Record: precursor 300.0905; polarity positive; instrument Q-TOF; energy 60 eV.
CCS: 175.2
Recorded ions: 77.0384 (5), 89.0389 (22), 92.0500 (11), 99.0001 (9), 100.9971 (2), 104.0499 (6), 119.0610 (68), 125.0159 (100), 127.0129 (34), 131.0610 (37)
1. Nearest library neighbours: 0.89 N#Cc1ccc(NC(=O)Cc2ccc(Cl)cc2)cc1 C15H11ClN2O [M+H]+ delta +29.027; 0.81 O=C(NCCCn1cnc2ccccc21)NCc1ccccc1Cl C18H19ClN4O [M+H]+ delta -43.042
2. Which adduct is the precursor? [M+H]+
3. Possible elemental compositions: C16H14ClN3O (+2.3 ppm), C15H19Cl2NO (-3.8 ppm), C17H9N5O (+8.4 ppm); 39 CHNOPSFCl formulas within 10 ppm
4. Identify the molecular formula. C16H14ClN3O
5. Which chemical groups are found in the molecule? amide, benzene ring, imidazole, aryl chloride
6. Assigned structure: c1ccc2ncn(CC(=O)NCc3ccc(Cl)cc3)c2c1
7. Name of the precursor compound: 2-(1H-1,3-benzodiazol-1-yl)-N-[(4-chlorophenyl)methyl]acetamide
